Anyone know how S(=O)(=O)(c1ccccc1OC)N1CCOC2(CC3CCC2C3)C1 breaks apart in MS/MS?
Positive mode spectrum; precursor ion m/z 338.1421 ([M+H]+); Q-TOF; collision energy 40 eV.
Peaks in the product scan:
M/Z:
77.039,79.055,91.055,107.086,108.083,122.097,123.045,136.113,138.092,166.123,167.131,171.012
Intensity:
0.12,0.32,0.04,0.14,0.04,0.03,0.03,0.27,1.00,0.07,0.50,0.07
annotation:
C6H5+,C6H7+,C7H7+,C8H11+,-,C8H12N+,-,C9H14N+,C8H12NO+,C10H16NO+,C10H17NO+,C7H7O3S+
Ion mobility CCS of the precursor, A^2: 171.5
